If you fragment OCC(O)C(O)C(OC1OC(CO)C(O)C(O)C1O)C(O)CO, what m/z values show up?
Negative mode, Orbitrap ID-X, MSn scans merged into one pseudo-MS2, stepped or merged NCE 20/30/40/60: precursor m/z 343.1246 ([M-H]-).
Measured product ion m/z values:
s (>30%) | 59.014 [C2H3O2-], 71.013 [C3H3O2-], 89.024 [C3H5O3-], 179.056 [C6H11O6-]
m (5-30%) | 55.019 [C3H3O-], 101.024 [C4H5O3-], 113.024 [C5H5O3-], 343.124 [C12H23O11-]
